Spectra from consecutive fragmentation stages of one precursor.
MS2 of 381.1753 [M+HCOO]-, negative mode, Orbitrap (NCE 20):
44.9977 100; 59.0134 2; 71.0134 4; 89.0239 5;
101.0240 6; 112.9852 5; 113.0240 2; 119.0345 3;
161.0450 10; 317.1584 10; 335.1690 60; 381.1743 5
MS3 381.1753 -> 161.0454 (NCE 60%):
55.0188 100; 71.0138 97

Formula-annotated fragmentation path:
C16H29O10- -(C10H20O5)-> C6H9O5-
Q: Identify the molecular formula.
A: C15H28O8
Q: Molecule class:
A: Fatty Acyls / Fatty acyl glycosides
Q: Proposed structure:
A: C=CC(CO)C(CCO)CCOC1OC(CO)C(O)C(O)C1O
